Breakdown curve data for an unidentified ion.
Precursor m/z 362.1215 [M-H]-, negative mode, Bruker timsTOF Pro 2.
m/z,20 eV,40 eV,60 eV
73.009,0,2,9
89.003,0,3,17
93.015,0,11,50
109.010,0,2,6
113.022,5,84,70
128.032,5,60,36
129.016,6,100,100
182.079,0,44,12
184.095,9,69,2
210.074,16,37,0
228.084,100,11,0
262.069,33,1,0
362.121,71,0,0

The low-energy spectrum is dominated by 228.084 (C11H12F2NO2-), the high-energy spectrum by 129.016 (C6H3F2O-).
Annotate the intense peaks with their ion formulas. 262.069 C14H10F2NO2-; 228.084 C11H12F2NO2-; 210.074 C11H10F2NO-; 184.095 C10H12F2N-; 182.079 C10H10F2N-; 129.016 C6H3F2O-; 113.022 C6H3F2-; 93.015 C6H2F-
Which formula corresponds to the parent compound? C19H19F2NO4
What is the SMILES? CC(CNC(=O)C(Oc1ccc(F)c(F)c1)c1ccccc1)CC(=O)O
